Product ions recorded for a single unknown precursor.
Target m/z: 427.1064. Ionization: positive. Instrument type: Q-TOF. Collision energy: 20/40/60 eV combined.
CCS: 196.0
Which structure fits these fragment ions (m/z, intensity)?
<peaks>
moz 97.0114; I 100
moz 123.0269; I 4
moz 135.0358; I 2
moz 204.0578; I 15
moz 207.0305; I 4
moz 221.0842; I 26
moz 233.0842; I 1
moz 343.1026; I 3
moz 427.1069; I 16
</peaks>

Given [M+H]+, one obtains M = 427.1064 - 1.0073 = 426.0991 Da.
Mass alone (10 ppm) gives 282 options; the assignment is C21H19FN4OS2, error +1.6 ppm, RDBE 14.
Sub-formulas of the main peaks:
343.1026 C17H16FN4OS+, loss of C4H4S
221.0842 C10H10FN4O+, loss of C11H10S2
204.0578 C10H7FN3O+, loss of C11H13NS2
Rough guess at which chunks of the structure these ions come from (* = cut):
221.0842 *N(*)C(=O)c1nc(C)n(-c2ccc(F)cc2)n1
204.0578 *C(=O)c1nc(C)n(-c2ccc(F)cc2)n1
Spectrum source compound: Cc1nc(C(=O)N(CCc2cccs2)Cc2cccs2)nn1-c1ccc(F)cc1, C21H19FN4OS2.
